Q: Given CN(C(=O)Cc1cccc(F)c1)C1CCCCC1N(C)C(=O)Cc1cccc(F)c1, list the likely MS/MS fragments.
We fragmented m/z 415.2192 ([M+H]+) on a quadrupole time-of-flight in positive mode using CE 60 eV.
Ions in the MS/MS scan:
261.1769 <69>
248.1449 <5>
168.0828 <24>
150.0720 <12>
112.1125 <100>
111.0610 <2>
109.0454 <95>
83.0295 <3>
81.0703 <28>
79.0547 <8>
70.0657 <3>
CCS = 191.3
